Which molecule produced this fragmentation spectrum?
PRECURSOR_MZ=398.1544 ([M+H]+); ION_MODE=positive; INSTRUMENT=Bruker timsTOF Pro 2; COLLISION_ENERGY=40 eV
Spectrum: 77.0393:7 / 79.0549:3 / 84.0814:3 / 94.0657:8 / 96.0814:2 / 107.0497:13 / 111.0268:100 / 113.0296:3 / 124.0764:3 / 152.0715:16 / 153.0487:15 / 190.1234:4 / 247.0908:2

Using [M+H]+, the arithmetic 398.1544 - 1.0073 gives 397.1471 Da for M.
Accurate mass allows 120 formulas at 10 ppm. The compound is C21H23N3O3S (+2.8 ppm, 12 rings plus double bonds).
Sub-formulas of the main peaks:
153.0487 C7H9N2S+, loss of C14H15NO3
152.0715 C8H10NO2+, loss of C13H14N2OS
111.0268 C6H7S+, loss of C15H17N3O3
107.0497 C7H7O+, loss of C14H17N3O2S
94.0657 C6H8N+, loss of C15H16N2O3S
Structural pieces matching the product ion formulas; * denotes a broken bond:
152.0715 *N(*)C(=O)COc1ccccc1
111.0268 *Cc1ccc(C)s1
107.0497 *COc1ccccc1
Solution: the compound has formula C21H23N3O3S and SMILES Cc1ccc(Cc2noc(C3CCCN(C(=O)COc4ccccc4)C3)n2)s1.
